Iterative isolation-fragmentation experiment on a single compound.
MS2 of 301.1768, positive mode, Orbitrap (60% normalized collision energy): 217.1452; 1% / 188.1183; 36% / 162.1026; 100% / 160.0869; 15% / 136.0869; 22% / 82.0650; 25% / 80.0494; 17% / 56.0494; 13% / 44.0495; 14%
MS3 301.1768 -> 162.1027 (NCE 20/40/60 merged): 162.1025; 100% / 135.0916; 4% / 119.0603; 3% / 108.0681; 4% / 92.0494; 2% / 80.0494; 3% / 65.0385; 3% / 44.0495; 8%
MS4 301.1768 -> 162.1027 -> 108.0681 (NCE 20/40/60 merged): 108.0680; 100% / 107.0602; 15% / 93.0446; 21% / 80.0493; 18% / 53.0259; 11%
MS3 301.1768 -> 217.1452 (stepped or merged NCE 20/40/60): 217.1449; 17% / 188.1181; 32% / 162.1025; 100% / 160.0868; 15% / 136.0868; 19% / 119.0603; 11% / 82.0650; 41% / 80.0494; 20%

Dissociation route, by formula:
C15H21N6O+ -(C6H9N3O)-> C9H12N3+ -(C3H4N)-> C6H8N2+
C15H21N6O+ -(C3H4N2O)-> C12H17N4+
Adduct	[M+H]+
Formula	C15H20N6O
Smiles	Cc1nc(CN2CCN(c3ccc(C4CC4)nn3)CC2)no1
